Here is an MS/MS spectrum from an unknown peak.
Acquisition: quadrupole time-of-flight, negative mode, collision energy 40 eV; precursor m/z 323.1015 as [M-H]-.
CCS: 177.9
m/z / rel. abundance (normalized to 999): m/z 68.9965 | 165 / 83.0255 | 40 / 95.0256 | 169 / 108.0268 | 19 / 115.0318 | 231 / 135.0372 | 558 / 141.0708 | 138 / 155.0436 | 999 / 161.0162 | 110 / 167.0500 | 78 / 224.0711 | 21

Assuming [M-H]-, subtracting the adduct gives 323.1015 + 1.0073 = 324.1088 Da for the neutral.
Elemental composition C16H15F3N2O2 (+0.7 ppm, RDBE 9), picked from 64 formulas within 10 ppm.
Product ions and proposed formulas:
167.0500 C12H7O-, loss of C4H7F3N2O
155.0436 C4H6F3N2O-, loss of C12H8O
141.0708 C11H9-, loss of C5H5F3N2O2
135.0372 C4H5F2N2O-, loss of C12H9FO
115.0318 C4H4FN2O-, loss of C12H10F2O
95.0256 C4H3N2O-, loss of C12H11F3O
83.0255 C3H3N2O-, loss of C13H11F3O
68.9965 CF3-, loss of C15H14N2O2
This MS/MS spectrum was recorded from O=C(CNC(=O)Cc1ccc2ccccc2c1)NCC(F)(F)F, which has the formula C16H15F3N2O2.
